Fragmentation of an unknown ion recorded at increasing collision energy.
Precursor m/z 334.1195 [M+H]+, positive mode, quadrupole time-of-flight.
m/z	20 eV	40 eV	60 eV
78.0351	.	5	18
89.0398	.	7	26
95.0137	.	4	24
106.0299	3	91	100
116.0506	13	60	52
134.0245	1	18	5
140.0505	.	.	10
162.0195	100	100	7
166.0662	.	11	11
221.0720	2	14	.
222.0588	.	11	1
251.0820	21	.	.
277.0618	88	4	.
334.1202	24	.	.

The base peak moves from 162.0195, C8H4NO3+, at the lowest energy to 106.0299, C6H4NO+, at the highest.
{"formula": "C19H15N3O3", "smiles": "c1(-c2ocnc2C(=O)N(CC=C)Cc2ccc(C#N)cc2)ccco1"}
